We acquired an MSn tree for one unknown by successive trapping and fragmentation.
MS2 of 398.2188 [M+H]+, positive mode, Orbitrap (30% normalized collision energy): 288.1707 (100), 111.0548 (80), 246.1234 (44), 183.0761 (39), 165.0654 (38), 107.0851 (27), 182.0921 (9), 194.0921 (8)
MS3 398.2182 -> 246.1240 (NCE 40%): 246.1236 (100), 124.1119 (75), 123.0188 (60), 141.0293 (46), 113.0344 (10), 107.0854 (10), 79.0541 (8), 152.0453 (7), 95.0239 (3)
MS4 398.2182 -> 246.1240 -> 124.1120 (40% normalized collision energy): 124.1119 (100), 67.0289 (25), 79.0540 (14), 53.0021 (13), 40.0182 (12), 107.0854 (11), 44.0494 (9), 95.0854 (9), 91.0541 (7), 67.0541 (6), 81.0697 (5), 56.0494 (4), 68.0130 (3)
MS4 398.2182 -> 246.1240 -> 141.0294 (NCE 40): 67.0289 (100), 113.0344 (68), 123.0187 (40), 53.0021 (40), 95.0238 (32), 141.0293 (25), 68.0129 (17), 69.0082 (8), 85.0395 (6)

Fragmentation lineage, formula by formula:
C21H28N5O3+ -(C8H12N2O)-> C13H16N3O2+ -(C5H2N2O2)-> C8H14N+
FORMULA: C21H27N5O3
SMILES: n1(C(C)C)nc(C(=O)N2CC3CCCC3(COc3ncc(C)cn3)C2)ccc1=O
